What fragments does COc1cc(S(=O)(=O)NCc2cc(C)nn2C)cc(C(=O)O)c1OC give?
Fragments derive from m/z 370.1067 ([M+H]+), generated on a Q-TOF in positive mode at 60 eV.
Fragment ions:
#ProductMz,rel. int.
80.050,9
95.061,18
97.077,24
107.061,6
109.077,100
110.075,16
121.029,10
124.088,41
137.024,6
151.004,10
166.027,14
201.010,7
